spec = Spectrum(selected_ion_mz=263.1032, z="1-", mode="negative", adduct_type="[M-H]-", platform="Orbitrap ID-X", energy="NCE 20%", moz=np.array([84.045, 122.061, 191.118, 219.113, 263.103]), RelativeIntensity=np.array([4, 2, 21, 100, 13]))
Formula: C13H16N2O4
Precursor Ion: C13H15N2O4-
Fragments: 219.113 C12H15N2O2-; 191.118 C11H15N2O-; 84.045 C4H6NO-
Rdbe: 7
Smiles: O=C(O)c1ncoc1C1CCCN(C(=O)C2CC2)C1
